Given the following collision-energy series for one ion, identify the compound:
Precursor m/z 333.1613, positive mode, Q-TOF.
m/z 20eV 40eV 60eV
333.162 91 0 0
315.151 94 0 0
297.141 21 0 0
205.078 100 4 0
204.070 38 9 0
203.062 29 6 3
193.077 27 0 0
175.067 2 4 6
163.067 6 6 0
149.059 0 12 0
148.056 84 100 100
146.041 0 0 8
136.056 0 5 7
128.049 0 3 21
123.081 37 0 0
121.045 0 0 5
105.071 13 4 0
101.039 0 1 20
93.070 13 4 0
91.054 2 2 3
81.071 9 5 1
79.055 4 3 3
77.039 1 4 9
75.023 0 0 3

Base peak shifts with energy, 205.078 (C11H10FN2O+) first, then 148.056 (C9H7FN+) at the top of the ramp.
What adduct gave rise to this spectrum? [M+H]+
Main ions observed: 315.151 C18H20FN2O2+, 297.141 C18H18FN2O+, 205.078 C11H10FN2O+, 204.070 C11H9FN2O+, 203.062 C11H8FN2O+, 193.077 C10H10FN2O+, 148.056 C9H7FN+, 128.049 C9H6N+
Neutral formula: C18H21FN2O3
What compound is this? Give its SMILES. O=C(Cn1ccc2ccc(F)cc21)NC1CC(O)C12CCOCC2
